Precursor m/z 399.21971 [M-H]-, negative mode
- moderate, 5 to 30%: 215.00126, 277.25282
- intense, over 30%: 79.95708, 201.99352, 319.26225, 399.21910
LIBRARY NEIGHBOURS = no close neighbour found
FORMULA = C21H36O5S
NEUTRAL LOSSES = O3S (sulfur trioxide) to 319.26225
DIAGNOSTIC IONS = 79.95708 = SO3 radical anion
RDBE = 4
CLASS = Organic acids and derivatives > Organic sulfuric acids and derivatives > Arylsulfates
SMILES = C(C)(C)CCCCCCCCCCCCc1cc(O)cc(OS(=O)(=O)O)c1
NAME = Panosialin wA
INSTRUMENT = Orbitrap ID-X
COLLISION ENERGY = NCE 60
